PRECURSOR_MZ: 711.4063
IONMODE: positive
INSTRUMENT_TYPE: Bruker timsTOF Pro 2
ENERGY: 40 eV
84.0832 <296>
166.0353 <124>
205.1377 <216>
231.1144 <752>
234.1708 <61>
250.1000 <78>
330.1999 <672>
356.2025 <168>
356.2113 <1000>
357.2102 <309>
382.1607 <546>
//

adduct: [2M+H]+
formula: C19H25N5O2
precursor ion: C38H51N10O4+
rdbe: 10
smiles: c1c(NC(=O)N2CCC(NC(=O)c3ccccc3)CC2)cnn1C(C)C
